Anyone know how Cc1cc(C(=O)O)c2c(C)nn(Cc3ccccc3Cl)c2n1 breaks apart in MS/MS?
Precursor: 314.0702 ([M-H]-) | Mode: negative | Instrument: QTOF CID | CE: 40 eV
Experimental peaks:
- 125.015 | 28 "C7H6Cl-",
- 130.041 | 246 "C7H4N3-",
- 145.065 | 999,
- 270.082 | 55 "C15H13ClN3-"
